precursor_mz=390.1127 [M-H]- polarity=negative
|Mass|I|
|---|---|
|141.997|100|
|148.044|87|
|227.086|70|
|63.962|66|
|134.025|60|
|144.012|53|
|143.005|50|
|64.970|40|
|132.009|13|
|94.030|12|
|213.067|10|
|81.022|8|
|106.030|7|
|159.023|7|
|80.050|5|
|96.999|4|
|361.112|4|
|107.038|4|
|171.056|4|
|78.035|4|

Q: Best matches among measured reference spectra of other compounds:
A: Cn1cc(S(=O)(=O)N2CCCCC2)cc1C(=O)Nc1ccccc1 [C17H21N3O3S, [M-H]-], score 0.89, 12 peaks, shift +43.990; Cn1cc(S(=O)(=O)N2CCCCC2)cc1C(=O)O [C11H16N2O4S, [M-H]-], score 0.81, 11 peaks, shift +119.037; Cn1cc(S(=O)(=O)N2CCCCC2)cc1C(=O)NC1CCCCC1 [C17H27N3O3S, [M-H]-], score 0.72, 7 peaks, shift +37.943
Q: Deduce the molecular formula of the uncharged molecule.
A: C18H21N3O5S
Q: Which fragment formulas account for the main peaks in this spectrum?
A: 227.086 C10H15N2O2S-; 148.044 C5H10NO2S-; 141.997 C5H4NO2S-
Q: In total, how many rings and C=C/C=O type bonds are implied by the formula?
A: 10
Q: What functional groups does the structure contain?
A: amide; sulfonamide; benzene ring; piperidine
Q: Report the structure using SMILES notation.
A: Cn1cc(S(=O)(=O)N2CCCCC2)cc1C(=O)Nc1ccc2c(c1)OCO2
Q: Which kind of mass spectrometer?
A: Orbitrap ID-X
Q: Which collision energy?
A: NCE 60
